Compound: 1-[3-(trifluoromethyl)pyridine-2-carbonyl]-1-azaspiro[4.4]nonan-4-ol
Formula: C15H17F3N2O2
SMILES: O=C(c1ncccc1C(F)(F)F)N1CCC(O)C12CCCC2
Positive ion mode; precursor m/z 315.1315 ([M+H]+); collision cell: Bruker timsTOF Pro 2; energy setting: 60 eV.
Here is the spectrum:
strong (>30%): 146.0217 [C6H3F3N+]
medium (5-30%): 126.0157 91.0549 79.0549 77.0392
weak (<5%): 105.0704 [C8H9+] 81.0706 [C6H9+]
